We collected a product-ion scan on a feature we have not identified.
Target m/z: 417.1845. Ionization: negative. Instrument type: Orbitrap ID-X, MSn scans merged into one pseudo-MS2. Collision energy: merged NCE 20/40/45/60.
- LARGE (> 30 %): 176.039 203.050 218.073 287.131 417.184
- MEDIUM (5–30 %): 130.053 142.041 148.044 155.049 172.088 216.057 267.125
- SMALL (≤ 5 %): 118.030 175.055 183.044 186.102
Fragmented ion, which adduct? [M-H]-
Assigned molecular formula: C23H23FN6O
Structural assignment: COc1ccc(-c2ncnc(N3CCN(Cc4nc5ccccc5[nH]4)CC3)c2F)cc1
